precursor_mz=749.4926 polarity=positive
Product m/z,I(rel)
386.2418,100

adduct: [2M+Na]+
formula: C20H33N3O3
fragments: 386.2418 C20H33N3NaO3+
rdbe: 6
instrument: Bruker timsTOF Pro 2
collision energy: 40 eV
ccs: 288.6
